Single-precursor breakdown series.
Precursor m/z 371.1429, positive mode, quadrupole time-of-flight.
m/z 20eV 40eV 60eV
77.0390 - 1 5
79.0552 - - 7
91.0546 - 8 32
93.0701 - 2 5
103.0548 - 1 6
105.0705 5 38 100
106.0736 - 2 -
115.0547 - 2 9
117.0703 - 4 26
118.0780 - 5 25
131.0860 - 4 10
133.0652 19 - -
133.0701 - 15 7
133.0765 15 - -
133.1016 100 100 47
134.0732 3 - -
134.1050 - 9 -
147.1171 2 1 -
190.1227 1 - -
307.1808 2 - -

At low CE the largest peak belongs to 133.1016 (C10H13+); by high CE, 105.0705 (C8H9+) is largest.
adduct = [M+H]+
fragments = 133.1016 C10H13+; 133.0765 C8H9N2+; 118.0780 C9H10+; 117.0703 C9H9+; 105.0705 C8H9+; 91.0546 C7H7+
formula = C20H22N2O3S
smiles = Cc1ccc(-c2noc(CS(=O)(=O)Cc3ccc(C(C)C)cc3)n2)cc1
